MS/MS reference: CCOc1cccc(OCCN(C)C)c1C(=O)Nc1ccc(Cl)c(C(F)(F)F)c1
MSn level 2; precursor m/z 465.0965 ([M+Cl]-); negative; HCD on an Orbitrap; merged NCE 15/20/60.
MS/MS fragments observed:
m/z (Th)	465.0989	450.0762	429.1185	318.0403	286.0500	219.9767	193.9983	180.1018	165.0222	137.0604	135.0081	120.0453	109.0293	108.0212
RA	35	9	100	2	7	3	6	3	2	24	3	2	3	11
